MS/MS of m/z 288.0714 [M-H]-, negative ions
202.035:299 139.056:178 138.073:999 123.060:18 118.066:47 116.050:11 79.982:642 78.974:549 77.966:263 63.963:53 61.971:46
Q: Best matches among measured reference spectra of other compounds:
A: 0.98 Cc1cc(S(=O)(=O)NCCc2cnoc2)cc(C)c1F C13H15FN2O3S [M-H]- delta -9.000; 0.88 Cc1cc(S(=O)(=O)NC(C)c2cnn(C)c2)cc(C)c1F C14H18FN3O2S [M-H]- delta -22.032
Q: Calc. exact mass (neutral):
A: 289.0784
Q: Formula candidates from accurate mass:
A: C12H16FNO4S (+0.9 ppm), C13H12FN5S (-3.7 ppm), C7H17ClFN5O2S (+3.9 ppm); 37 CHNOPSFCl formulas within 10 ppm
Q: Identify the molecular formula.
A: C12H16FNO4S
Q: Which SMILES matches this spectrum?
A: Cc1cc(S(=O)(=O)NC(C)CC(=O)O)cc(C)c1F
Q: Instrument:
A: Bruker timsTOF Pro 2
Q: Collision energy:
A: 60 eV
Q: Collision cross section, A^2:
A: 162.9
